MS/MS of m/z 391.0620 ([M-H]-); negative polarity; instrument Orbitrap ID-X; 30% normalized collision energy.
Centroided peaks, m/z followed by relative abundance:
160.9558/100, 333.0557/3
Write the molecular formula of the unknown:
C19H18Cl2N2O3
Which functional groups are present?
amide, lactam, benzene ring, aryl chloride
Structure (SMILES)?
O=C(COc1ccc(Cl)cc1Cl)Nc1cccc(N2CCCCC2=O)c1
